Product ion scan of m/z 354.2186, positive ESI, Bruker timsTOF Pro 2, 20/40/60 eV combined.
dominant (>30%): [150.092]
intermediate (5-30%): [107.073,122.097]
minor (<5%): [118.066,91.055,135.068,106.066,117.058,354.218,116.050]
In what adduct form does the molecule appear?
[M+H]+
What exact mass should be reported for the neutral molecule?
353.2103
Formulas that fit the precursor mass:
C21H27N3O2 (+2.8 ppm), C18H31ClF3N (+4.6 ppm), C18H31N3O2S (-6.7 ppm), C16H25F2N7 (-7.4 ppm), C15H32FN3O3S (-10.0 ppm); 31 CHNOPSFCl formulas within 10 ppm
Molecular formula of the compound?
C21H27N3O2
Exercise: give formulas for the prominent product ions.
150.092 C9H12NO+, 122.097 C8H12N+, 118.066 C8H8N+, 107.073 C7H9N+, 91.055 C7H7+
Connectivity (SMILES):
COc1cc(C)c(CN2CCN(C(=O)Cc3ccccc3)CC2)c(C)n1
